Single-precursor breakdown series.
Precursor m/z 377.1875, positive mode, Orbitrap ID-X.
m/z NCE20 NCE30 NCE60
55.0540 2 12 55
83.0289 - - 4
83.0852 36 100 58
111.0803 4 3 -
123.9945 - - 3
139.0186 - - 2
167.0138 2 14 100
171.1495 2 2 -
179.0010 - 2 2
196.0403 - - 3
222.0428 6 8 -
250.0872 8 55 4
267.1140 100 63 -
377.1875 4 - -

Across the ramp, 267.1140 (C13H16FN2O3+) is the base peak at the low end and 167.0138 (C8H4FO3+) at the high end.
Precursor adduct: [M+H]+
Which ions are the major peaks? 267.1140 C13H16FN2O3+, 250.0872 C13H13FNO3+, 167.0138 C8H4FO3+, 83.0852 C6H11+, 55.0540 C4H7+
MolecularFormula: C20H25FN2O4
Assigned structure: O=C(O)c1ccc(C(=O)N2CCC(NC(=O)C3CCCCC3)CC2)c(F)c1
